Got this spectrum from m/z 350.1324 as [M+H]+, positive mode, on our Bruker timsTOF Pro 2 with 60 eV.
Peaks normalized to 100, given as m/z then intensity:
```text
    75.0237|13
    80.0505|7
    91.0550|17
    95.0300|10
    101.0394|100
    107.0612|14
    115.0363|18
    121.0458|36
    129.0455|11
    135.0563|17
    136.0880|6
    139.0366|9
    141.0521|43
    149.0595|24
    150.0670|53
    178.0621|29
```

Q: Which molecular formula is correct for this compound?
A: C17H17F2N3O3
Q: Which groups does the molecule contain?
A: methoxy, carbamate, benzene ring, aryl fluoride
Q: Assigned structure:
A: c1ccc(F)c(F)c1CCn1nc2c(cc1=O)CN(C(=O)OC)CC2
